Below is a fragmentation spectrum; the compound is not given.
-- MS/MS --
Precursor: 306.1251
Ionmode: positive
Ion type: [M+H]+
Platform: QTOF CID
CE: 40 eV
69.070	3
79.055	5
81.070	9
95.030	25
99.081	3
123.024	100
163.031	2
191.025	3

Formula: C15H16FN3O3
Smiles: CC(NC(=O)c1noc(-c2ccc(F)cc2)n1)C1CCOC1
